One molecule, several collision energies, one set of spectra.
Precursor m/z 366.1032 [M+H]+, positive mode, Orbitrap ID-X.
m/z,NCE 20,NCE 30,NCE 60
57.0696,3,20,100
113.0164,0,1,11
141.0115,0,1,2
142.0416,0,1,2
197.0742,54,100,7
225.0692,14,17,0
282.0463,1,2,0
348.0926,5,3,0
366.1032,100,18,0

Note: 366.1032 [C17H21ClN3O2S+] is the top peak at low CE, replaced by 57.0696 [C4H9+] once the energy is high.
Q: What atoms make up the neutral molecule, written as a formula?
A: C17H20ClN3O2S
Q: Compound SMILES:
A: Cc1ccc(NC(=O)Cc2csc(NC(=O)C(C)(C)C)n2)cc1Cl
